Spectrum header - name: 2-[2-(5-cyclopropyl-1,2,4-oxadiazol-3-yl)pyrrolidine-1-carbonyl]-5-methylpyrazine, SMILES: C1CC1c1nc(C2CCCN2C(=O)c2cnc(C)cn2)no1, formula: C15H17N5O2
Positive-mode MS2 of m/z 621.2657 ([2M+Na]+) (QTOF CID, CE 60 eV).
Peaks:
Abundant, >30%: m/z 322.1276 [C15H17N5NaO2+]	121.0409 [C6H5N2O+]
Less abundant, 5-30%: m/z 93.0464 [C5H5N2+]	190.0945 [C8H13N3NaO+]
Low abundance, <5%: m/z 94.0418 [C4H4N3+]	111.0555 [C5H7N2O+]
CCS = 248.1
